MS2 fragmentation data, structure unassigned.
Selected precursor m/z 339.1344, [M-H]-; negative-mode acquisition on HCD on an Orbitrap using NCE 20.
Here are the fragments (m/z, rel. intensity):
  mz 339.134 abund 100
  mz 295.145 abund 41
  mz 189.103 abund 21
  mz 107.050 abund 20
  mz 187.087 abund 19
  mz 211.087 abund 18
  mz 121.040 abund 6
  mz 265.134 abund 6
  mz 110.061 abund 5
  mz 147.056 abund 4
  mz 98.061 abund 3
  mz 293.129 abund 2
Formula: C19H20N2O4
Smiles: O=C(O)c1cncc(C(=O)N2CCC(COCc3ccccc3)C2)c1
